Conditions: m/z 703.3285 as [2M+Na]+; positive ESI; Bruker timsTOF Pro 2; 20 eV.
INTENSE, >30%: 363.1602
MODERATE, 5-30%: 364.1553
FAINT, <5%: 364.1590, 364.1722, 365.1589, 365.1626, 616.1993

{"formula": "C19H21FN4O", "precursor_ion": "C38H42F2N8NaO2+"}
